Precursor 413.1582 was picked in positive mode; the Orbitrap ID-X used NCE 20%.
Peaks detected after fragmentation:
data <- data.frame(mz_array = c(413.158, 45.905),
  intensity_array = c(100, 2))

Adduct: [M+H]+
Candidate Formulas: C22H19F3N4O (-0.4 ppm), C13H22F2N6O7 (-2.1 ppm), C19H26ClFN4OS (+2.3 ppm), C27H24O2S (+3.0 ppm); 82 CHNOPSFCl formulas within 5 ppm
Formula: C22H19F3N4O
